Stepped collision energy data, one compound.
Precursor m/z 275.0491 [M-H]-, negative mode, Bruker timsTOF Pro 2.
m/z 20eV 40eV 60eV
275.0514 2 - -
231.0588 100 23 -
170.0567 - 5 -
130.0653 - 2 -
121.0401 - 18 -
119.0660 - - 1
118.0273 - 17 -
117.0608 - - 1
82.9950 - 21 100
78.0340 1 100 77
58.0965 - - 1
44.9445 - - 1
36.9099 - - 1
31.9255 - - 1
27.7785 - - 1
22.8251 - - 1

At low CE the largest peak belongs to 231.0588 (C12H11N2OS-); by high CE, 82.9950 (C4H3S-) is largest.
FRAGMENTS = 231.0588 C12H11N2OS-, 121.0401 C6H5N2O-, 118.0273 C7H4NO-, 82.9950 C4H3S-, 78.0340 C5H4N-
FORMULA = C13H12N2O3S
SMILES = CC(NC(=O)c1ccc(C(=O)O)nc1)c1ccsc1
NAME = 5-{[1-(thiophen-3-yl)ethyl]carbamoyl}pyridine-2-carboxylic acid
